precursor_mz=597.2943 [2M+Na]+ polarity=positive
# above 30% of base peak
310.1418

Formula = C17H21NO3
Fragments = 310.1418 C17H21NNaO3+
Instrument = Bruker timsTOF Pro 2
Collision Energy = stepped 20/40/60 eV
Ccs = 245.4
